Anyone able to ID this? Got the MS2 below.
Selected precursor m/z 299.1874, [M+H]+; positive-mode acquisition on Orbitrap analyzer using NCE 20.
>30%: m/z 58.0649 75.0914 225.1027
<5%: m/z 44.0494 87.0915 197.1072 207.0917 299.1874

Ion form [M+H]+; neutral M computed as 299.1874 - 1.0073 = 298.1801.
Candidates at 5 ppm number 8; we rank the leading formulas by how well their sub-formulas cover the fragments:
C9H24ClFN8 +1.6 ppm, 99%
C17H22N4O +2.6 ppm, 99%
C9H26N6O3S +4.7 ppm, 62%
Parsimony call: C17H22N4O (+2.6 ppm, RDBE 9) beats C9H24ClFN8, which covers the fragments equally but needs more heteroatom kinds.
Diagnostic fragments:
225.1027 C14H13N2O+, loss of C3H10N2
75.0914 C3H11N2+, loss of C14H12N2O
58.0649 C3H8N+, loss of C14H15N3O
Parts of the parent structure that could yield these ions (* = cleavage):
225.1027 *Cc1c[nH]cc1-c1cccc(NC(=O)C=C)c1
75.0914 *N(C)CCN
Match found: C17H22N4O / C=CC(=O)Nc1cccc(-c2c[nH]cc2CN(C)CCN)c1
How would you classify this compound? Pyrroles / Substituted pyrroles
